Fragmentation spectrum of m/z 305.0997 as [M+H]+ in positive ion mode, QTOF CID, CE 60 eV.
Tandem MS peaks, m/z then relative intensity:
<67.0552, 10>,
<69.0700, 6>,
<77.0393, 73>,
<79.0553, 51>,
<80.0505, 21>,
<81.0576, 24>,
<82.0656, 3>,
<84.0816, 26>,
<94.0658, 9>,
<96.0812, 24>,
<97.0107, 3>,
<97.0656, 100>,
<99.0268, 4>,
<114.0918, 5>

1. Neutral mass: 304.0915
2. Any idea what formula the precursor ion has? C12H21N2O3S2+
3. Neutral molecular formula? C12H20N2O3S2
4. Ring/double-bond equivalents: 4
5. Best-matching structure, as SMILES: Cc1cc(S(=O)(=O)NC2(CN)CCOCC2)sc1C
